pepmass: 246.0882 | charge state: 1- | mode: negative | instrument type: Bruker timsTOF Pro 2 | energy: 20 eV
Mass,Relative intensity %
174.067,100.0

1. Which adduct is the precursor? [M-H]-
2. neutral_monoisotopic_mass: 247.0957
3. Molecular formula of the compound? C12H13N3O3
4. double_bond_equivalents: 8
5. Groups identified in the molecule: carboxylic acid, benzene ring, pyrimidine
6. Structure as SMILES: CN(CCC(=O)O)c1nc2ccccc2c(=O)[nH]1
